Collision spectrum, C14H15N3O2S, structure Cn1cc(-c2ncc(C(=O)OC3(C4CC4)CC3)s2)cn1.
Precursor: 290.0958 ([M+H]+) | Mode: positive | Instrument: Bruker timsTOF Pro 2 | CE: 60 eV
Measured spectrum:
ABUNDANT (over 30%): [98.0061 110.0065 125.0173 141.9964 169.0074]
LESS ABUNDANT (5 to 30%): [77.0387 86.0063 108.0557 112.0219 114.0011 124.0094 139.0305 151.0201 153.9966 156.0128 166.0440 167.9991 183.0223 195.0105 210.0342]
CCS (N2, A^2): 171.9
